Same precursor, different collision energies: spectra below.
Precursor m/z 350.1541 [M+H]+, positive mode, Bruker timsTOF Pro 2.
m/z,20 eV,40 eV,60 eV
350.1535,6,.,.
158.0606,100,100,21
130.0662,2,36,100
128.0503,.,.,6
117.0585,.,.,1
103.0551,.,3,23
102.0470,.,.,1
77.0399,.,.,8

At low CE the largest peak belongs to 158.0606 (C10H8NO+); by high CE, 130.0662 (C9H8N+) is largest.
1. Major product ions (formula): 158.0606 C10H8NO+; 130.0662 C9H8N+
2. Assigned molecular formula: C17H23N3O3S
3. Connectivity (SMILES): O=S(C)(=O)N1CCC(CNC(=O)c2cccc3c2ccn3C)CC1
